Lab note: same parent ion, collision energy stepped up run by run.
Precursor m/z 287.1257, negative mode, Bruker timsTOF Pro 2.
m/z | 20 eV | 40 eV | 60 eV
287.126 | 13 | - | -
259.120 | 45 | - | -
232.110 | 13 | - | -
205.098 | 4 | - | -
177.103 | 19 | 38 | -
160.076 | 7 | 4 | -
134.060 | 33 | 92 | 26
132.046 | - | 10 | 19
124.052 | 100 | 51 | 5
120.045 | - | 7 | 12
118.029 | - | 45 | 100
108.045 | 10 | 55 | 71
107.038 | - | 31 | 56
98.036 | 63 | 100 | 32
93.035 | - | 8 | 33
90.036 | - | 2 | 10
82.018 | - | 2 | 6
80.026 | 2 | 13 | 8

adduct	[M-H]-
formula	C13H16N6O2
smiles	O=C(Cn1cnnn1)N1CCN(c2ccccc2O)CC1
